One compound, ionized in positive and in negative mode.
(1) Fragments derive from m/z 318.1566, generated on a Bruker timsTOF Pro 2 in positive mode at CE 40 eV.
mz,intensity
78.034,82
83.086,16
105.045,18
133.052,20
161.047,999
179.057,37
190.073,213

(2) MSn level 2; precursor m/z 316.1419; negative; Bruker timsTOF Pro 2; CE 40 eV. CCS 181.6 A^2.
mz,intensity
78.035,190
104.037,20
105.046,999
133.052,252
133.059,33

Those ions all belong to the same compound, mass 317.1493 from 318.1566 as [M+H]+; 317.1492 from 316.1419 as [M-H]-.
{"formula": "C15H19N5O3", "fragments": "from the [M+H]+ precursor, 190.073 C8H8N5O+; 161.047 C7H5N4O+", "name": "2-(N-cyclohexyl-1-{3-methyl-3H-[1,2,3]triazolo[4,5-b]pyridin-7-yl}formamido)acetic acid", "smiles": "Cn1nnc2c(C(=O)N(CC(=O)O)C3CCCCC3)ccnc21"}
